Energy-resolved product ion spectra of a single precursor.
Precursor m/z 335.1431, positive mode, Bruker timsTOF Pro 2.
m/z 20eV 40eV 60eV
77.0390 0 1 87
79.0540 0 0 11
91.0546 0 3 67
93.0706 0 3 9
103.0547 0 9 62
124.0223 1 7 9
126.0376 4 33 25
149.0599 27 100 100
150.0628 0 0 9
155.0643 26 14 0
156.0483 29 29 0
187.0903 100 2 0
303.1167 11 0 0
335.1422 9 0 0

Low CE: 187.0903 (C8H15N2OS+) most intense. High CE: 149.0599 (C9H9O2+) most intense.
Adduct: [M+H]+
Fragments: 303.1167 C16H19N2O2S+, 187.0903 C8H15N2OS+, 156.0483 C7H10NOS+, 155.0643 C7H11N2S+, 149.0599 C9H9O2+, 126.0376 C6H8NS+, 103.0547 C8H7+, 91.0546 C7H7+
Formula: C17H22N2O3S
Smiles: CCc1cccc(C(=O)N(C)Cc2csc(C(C)OC)n2)c1O
